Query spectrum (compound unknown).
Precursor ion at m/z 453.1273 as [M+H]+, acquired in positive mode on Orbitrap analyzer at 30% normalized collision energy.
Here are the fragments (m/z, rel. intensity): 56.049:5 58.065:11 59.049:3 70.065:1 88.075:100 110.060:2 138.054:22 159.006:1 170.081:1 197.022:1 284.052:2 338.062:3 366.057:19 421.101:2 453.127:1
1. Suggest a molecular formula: C19H24N4O5S2
2. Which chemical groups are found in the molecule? amide; lactam; methoxy; sulfonamide; benzene ring; pyrrolidine; thiazole
3. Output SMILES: COCCN1CC(C(=O)Nc2nc3ccc(S(=O)(=O)N4CCCC4)cc3s2)CC1=O
